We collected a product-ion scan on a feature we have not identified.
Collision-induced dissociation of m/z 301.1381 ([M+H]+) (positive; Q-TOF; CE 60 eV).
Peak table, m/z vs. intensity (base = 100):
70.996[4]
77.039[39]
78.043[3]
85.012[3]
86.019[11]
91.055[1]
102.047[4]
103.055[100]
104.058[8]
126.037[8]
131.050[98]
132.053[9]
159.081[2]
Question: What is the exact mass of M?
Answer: 300.1296
Question: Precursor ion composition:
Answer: C17H21N2OS+
Question: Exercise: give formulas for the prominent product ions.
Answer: 131.050 C9H7O+; 103.055 C8H7+; 77.039 C6H5+
Question: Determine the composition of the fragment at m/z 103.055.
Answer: C8H7+
Question: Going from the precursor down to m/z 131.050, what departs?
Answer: C8H14N2S
Question: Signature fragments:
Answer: 77.039 = phenyl
Question: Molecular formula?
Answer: C17H20N2OS
Question: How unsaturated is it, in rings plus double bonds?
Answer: 9
Question: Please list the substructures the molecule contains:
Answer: amide; benzene ring; thiazole
Question: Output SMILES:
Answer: Cc1nc(CNC(=O)c2ccc(C3CCC3)cc2)sc1C
